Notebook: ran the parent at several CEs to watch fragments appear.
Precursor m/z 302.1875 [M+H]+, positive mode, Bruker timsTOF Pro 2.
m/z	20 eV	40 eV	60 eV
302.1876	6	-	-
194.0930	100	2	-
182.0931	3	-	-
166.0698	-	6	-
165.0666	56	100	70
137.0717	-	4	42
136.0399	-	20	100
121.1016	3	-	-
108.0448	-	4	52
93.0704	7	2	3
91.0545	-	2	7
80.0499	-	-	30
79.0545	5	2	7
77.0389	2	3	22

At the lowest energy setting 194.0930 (C9H12N3O2+) is the base peak; at the highest, 136.0399 (C7H6NO2+) is.
{"formula": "C17H23N3O2", "smiles": "Cc1nn(C)c(=O)c(C(=O)N2CC(C3CC3)C2C2CC2)c1C", "name": "4-(2,3-dicyclopropylazetidine-1-carbonyl)-2,5,6-trimethyl-2,3-dihydropyridazin-3-one"}
